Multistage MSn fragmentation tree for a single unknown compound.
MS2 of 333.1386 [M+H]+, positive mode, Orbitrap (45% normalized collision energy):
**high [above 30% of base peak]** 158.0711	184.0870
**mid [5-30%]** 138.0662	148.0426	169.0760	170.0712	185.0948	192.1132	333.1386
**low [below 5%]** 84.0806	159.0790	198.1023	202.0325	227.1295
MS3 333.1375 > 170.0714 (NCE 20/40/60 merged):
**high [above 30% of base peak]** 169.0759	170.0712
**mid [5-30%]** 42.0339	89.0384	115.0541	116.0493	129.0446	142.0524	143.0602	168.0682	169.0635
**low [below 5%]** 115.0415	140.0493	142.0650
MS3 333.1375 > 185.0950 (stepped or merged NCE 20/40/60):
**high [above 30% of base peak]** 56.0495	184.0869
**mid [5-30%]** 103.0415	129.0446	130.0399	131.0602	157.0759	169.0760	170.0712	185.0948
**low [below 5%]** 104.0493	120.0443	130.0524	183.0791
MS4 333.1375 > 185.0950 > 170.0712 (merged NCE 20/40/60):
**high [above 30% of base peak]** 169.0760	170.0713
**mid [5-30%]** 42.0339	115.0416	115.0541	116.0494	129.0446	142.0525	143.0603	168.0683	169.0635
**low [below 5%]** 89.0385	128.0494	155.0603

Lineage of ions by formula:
C16H21N4O2S+ -(C6H13NO2S)-> C10H8N3+
C16H21N4O2S+ -(C5H10NO2S)-> C11H11N3+ -(CH3)-> C10H8N3+
{"formula": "C16H20N4O2S", "smiles": "n1cnc2ccccc2c1N1CC(CN(C)S(=O)(=O)C2CC2)C1"}
